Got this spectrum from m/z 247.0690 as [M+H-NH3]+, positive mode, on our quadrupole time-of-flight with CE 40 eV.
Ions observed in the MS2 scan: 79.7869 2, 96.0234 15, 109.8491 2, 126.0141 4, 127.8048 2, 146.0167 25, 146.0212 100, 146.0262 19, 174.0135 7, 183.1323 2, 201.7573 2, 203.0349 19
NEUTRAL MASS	263.0882
CANDIDATE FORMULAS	C10H12F3N3O2 (+0.4 ppm), C5H13ClF3N7 (+3.7 ppm), C13H11F2N3O (+4.8 ppm); 18 CHNOPSFCl formulas within 10 ppm
FORMULA	C10H12F3N3O2
SMILES	NC(CO)CNC(=O)c1ccc(C(F)(F)F)cn1
